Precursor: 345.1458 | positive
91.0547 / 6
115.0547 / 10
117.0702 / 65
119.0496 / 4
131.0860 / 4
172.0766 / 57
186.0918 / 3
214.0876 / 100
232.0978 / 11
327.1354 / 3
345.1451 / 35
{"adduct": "[M+H]+", "candidate_formulas": "C11H17F5N6O (+0.4 ppm), C21H19F3O (-0.8 ppm), C18H20N2O5 (+3.8 ppm), C18H29ClS2 (-4.1 ppm), C11H23ClF2N6S (+6.9 ppm); 67 CHNOPSFCl formulas within 10 ppm", "formula": "C18H20N2O5", "fragments": "214.0876 C13H12NO2+, 172.0766 C11H10NO+, 91.0547 C7H7+", "smiles": "c1cc(-c2cnc(CCC(=O)N3CCOCC3C(=O)O)o2)ccc1C", "instrument": "Bruker timsTOF Pro 2", "collision_energy": "20/40/60 eV combined"}
